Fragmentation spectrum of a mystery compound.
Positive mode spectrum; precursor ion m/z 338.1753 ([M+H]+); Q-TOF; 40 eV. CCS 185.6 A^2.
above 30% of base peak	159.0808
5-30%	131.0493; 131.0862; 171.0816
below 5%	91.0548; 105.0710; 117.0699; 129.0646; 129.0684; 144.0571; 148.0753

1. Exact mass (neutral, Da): 337.1678
2. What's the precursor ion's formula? C21H24NO3+
3. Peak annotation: 159.0808 C11H11O+; 131.0862 C10H11+; 131.0493 C9H7O+; 91.0548 C7H7+
4. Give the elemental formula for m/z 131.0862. C10H11+
5. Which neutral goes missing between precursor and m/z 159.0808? C10H13NO2
6. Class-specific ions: 91.0548 = benzyl/tropylium
7. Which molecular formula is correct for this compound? C21H23NO3
8. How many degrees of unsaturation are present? 11
9. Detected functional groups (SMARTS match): amide; methoxy; benzene ring; furan
10. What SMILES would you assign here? COCc1cccc(CC(=O)NC(C)c2oc3ccccc3c2C)c1
